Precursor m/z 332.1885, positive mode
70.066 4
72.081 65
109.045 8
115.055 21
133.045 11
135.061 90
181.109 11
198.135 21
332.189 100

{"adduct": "[M+H]+", "neutral_mass": "331.1808", "formula": "C17H22FN5O", "precursor_ion": "C17H23FN5O+", "fragments": "198.135 C8H16N5O+, 181.109 C8H13N4O+, 135.061 C9H8F+, 115.055 C9H7+, 72.081 C4H10N+", "diagnostic_ions": "109.045 = fluorobenzyl", "smiles": "CN(C)CCn1cc(NC(=O)NC2CCc3cc(F)ccc32)cn1", "instrument": "Bruker timsTOF Pro 2", "collision_energy": "20/40/60 eV combined", "ccs": "191.3"}
